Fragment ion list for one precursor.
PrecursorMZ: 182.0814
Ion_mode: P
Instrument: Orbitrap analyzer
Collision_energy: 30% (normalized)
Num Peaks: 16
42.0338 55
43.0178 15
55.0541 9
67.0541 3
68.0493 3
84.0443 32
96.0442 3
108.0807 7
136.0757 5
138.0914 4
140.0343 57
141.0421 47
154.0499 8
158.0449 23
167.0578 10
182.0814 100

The [M+H]+ assignment implies a neutral mass of 182.0814 - 1.0073 = 181.0741 Da.
The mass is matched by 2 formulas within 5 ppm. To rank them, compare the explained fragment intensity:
C9H11NO3 +1.3 ppm, 92%
C7H13F2NS +2.5 ppm, 68%
C9H11NO3 accounts for m/z 84.0443 as C4H6NO+, something the runner-up C7H13F2NS cannot do.
C9H11NO3 (+1.3 ppm, RDBE 5) gives the best fit to the product ions.
Annotated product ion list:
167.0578 C8H9NO3+, loss of a methyl radical (CH3)
154.0499 C7H8NO3+, loss of ethylene (C2H4)
141.0421 C6H7NO3+, loss of C3H5
140.0343 C6H6NO3+, loss of C3H6
138.0914 C8H12NO+, loss of carbon dioxide (CO2)
136.0757 C8H10NO+, loss of formic acid (or H2O + CO) (CH2O2)
108.0807 C7H10N+, loss of C2H2O3
84.0443 C4H6NO+, loss of C5H6O2
55.0541 C4H7+, loss of C5H5NO3
Proposed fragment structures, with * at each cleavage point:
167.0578 *c1nc(CC2CC2)oc1C(=O)O
154.0499 *C(*)Cc1nc(C)c(C(=O)O)o1
141.0421 *Cc1nc(C)c(C(=O)O)o1
140.0343 *Cc1nc(C)c(C(=O)O)o1
Hence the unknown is Cc1nc(CC2CC2)oc1C(=O)O, corresponding to C9H11NO3.
